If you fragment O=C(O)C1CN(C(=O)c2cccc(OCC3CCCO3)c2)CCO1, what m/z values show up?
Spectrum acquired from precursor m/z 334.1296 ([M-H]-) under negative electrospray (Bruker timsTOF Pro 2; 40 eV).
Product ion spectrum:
m/z (Th),Abundance
92.025,46
148.042,4
150.029,5
151.050,9
160.041,10
161.048,13
162.054,9
162.058,7
173.049,4
177.092,100
204.067,4
220.099,13
221.081,77
234.116,5
246.115,28
262.109,15
264.124,43
277.094,9
334.128,38
Collision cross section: 177.6
